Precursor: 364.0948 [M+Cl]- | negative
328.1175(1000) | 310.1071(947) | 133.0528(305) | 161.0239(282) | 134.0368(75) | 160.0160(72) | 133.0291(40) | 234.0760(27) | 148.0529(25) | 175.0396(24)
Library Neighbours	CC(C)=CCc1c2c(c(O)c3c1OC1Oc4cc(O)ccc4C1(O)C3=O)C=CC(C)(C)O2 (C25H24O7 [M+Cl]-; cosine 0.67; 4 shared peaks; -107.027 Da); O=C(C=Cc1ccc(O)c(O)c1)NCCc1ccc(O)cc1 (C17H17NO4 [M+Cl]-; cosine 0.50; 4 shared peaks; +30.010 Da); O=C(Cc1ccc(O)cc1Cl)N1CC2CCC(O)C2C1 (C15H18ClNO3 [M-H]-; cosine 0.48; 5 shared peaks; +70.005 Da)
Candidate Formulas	C13H28ClNO2S2 (+1.2 ppm), C12H28NO3PS2 (+1.8 ppm), C16H21F2NO2S (-2.1 ppm), C18H19NO5 (-2.8 ppm), C22H19NS (+4.8 ppm); 23 CHNOPSFCl formulas within 5 ppm
Formula	C18H19NO5
Fragments	328.1175 C18H18NO5-, 310.1071 C18H16NO4-, 161.0239 C9H5O3-, 133.0528 C8H7NO-, 133.0291 C8H5O2-
Neutral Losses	ClH (hydrogen chloride) to 328.1175
Smiles	COc1cc(C=CC(=O)NCC(O)c2ccc(O)cc2)ccc1O
Name	N-Feruloyloctopamine
Reported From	Solanum melongena, Caroxylon tetrandrum, Solanum tuberosum and others
Instrument	Orbitrap ID-X
Collision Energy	NCE 15/20/60 merged
